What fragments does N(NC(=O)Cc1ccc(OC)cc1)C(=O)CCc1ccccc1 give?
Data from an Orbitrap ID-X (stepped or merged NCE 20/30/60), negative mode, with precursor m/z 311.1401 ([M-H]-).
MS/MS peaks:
**30-100%** 311.139 [C18H19N2O3-], 163.087 [C9H11N2O-]
**5-30%** 179.082 [C9H11N2O2-], 147.044 [C9H7O2-], 132.021 [C8H4O2-], 41.998 [CNO-]
**0-5%** 131.050 [C9H7O-], 57.009 [CHN2O-]
